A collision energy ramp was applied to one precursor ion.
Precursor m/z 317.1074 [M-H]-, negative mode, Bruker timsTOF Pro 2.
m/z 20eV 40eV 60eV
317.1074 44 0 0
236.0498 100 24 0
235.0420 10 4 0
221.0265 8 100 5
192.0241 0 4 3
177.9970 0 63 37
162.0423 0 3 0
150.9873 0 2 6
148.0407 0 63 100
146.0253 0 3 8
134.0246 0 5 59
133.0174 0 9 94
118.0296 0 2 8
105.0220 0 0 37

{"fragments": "236.0498 C10H10N3O2S-, 235.0420 C10H9N3O2S-, 221.0265 C9H7N3O2S-", "formula": "C15H18N4O2S", "smiles": "COc1ccc(-c2nnc(SC(C)CCC#N)[nH]2)c(OC)c1"}
